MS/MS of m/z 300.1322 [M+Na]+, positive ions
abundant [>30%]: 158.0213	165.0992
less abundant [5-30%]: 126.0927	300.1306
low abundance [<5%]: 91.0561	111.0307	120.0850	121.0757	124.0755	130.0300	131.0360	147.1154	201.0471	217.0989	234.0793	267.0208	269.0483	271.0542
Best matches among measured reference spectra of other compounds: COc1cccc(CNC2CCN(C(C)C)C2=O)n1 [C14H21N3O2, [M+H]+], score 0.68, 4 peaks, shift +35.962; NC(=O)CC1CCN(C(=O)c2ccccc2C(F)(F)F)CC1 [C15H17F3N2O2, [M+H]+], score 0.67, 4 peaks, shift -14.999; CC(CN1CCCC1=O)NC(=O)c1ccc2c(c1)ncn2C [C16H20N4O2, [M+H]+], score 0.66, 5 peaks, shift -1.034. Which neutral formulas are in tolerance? C14H19N3O3 (+1.2 ppm), C9H20ClN7O (+4.3 ppm), C13H24ClNO3 (-5.4 ppm), C9H19F4N3O2 (+5.9 ppm); 11 CHNOPSFCl formulas within 10 ppm. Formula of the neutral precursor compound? C14H19N3O3. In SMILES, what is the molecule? Cc1ccc(C(=O)NC(C)CN2CCCC2=O)c(=O)[nH]1. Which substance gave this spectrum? 6-methyl-2-oxo-N-[1-(2-oxopyrrolidin-1-yl)propan-2-yl]-1,2-dihydropyridine-3-carboxamide. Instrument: Bruker timsTOF Pro 2. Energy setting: 40 eV. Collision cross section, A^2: 167.1.
